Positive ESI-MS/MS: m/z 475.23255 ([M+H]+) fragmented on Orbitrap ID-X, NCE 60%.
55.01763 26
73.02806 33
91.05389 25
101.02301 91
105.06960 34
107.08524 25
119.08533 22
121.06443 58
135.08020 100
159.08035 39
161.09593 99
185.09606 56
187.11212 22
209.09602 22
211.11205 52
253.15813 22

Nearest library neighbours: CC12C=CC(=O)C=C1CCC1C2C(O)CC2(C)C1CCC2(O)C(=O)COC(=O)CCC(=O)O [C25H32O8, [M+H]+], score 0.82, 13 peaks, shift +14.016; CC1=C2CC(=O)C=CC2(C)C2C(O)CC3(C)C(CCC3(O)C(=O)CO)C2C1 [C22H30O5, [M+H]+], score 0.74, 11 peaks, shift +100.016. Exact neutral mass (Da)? 474.2254. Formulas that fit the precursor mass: C26H34O8 (-0.2 ppm), C19H40ClN2O7P (-1.9 ppm), C27H38O3S2 (-2.0 ppm); 96 CHNOPSFCl formulas within 5 ppm. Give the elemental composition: C26H34O8. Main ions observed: 161.09593 C11H13O+, 135.08020 C9H11O+, 101.02301 C4H5O3+. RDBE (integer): 10. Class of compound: Lipids and lipid-like molecules > Steroids and steroid derivatives > Pregnane steroids. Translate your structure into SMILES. CC1CC2C(C(O)CC3(C)C2CCC3(O)C(=O)COC(=O)CCC(=O)O)C2(C)C=CC(=O)C=C12. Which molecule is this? Methylprednisolone hemisuccinate.
